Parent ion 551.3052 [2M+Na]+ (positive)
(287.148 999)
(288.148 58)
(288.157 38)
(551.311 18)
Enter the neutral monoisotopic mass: 264.1586. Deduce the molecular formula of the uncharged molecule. C13H20N4O2. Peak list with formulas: 287.148 C13H20N4NaO2+. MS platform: Bruker timsTOF Pro 2. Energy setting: 20 eV. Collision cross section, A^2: 221.4.
